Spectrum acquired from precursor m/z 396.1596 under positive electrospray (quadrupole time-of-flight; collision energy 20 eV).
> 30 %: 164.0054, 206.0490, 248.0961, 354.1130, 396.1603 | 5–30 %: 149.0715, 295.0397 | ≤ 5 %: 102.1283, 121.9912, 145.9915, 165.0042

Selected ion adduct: [M+H]+. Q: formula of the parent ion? C18H26N3O5S+. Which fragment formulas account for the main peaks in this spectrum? 354.1130 C15H20N3O5S+; 295.0397 C12H11N2O5S+; 149.0715 C8H9N2O+. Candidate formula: C18H25N3O5S. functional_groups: amide, methoxy, benzene ring. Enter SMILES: COc1cccc(-c2noc(CS(=O)(=O)CC(=O)N(C(C)C)C(C)C)n2)c1.
